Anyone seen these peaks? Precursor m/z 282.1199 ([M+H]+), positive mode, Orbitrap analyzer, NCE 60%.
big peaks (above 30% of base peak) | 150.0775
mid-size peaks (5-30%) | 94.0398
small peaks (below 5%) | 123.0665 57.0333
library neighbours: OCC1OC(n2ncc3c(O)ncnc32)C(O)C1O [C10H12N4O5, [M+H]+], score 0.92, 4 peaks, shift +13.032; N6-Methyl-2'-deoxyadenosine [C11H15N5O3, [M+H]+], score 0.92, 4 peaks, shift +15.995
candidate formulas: C11H15N5O4 (+0.8 ppm), C9H17F2N5OS (+1.6 ppm), C11H23NO3S2 (+2.4 ppm), C12H11N9 (-4.0 ppm); 8 CHNOPSFCl formulas within 5 ppm
formula: C11H15N5O4
class: Purine nucleosides
smiles: CNc1ncnc2c1ncn2C1OC(CO)C(O)C1O
name: N6-Methyladenosine
